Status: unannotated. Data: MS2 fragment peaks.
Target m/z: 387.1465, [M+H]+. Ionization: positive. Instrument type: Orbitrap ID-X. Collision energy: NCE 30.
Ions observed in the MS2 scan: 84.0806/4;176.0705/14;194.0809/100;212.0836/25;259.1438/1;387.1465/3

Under [M+H]+, neutral M equals 387.1465 - 1.0073 = 386.1392 Da.
Mass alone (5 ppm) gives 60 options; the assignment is C21H23ClN2O3, error -1.3 ppm, RDBE 11.
Identify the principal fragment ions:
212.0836 C11H15ClNO+, loss of C10H9NO2
176.0705 C10H10NO2+, loss of C11H14ClNO
84.0806 C5H10N+, loss of C16H14ClNO3; tetrahydropyridinium (piperidine type)
Here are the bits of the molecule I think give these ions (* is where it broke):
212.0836 *N1CCCC(Oc2ccccc2Cl)C1
176.0705 *C(=O)c1cc2c([nH]c1=O)CCCC2
84.0806 *C1CCCN(*)C1
On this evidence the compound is 3-[3-(2-chlorophenoxy)piperidine-1-carbonyl]-1,2,5,6,7,8-hexahydroquinolin-2-one (C21H23ClN2O3), SMILES O=C(c1cc2c([nH]c1=O)CCCC2)N1CCCC(Oc2ccccc2Cl)C1.
